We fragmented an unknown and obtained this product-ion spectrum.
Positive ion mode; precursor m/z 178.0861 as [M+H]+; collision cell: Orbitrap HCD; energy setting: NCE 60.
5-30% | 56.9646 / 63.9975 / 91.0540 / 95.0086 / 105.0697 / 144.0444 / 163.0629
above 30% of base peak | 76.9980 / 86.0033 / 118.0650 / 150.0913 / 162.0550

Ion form [M+H]+; neutral M computed as 178.0861 - 1.0073 = 177.0788.
2 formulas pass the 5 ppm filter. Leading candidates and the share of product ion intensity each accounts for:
C10H11NO2 -0.9 ppm, 47%
C5H12ClN5 +4.0 ppm, 0%
C5H12ClN5 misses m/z 118.0650; C10H11NO2 gets it as C8H8N+.
Formula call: C10H11NO2 | -0.9 ppm | RDBE 6
Sub-formulas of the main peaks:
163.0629 C9H9NO2+, loss of a methyl radical (CH3)
162.0550 C9H8NO2+, loss of CH4
150.0913 C9H12NO+, loss of carbon monoxide (CO)
144.0444 C9H6NO+, loss of CH6O
118.0650 C8H8N+, loss of C2H4O2
105.0697 C8H9+, loss of C2H3NO2
91.0540 C7H7+, loss of C3H5NO2; benzyl/tropylium
Product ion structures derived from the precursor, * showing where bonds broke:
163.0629 *N1CCc2ccc(C(=O)O)cc21
162.0550 *N1CCc2ccc(C(=O)O)cc21
144.0444 *C(=O)c1ccc2c(c1)N(*)CC2
118.0650 *c1ccc2c(c1)N(*)CC2
Everything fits c1cc(C(=O)O)cc2c1CCN2C, a C10H11NO2 molecule.
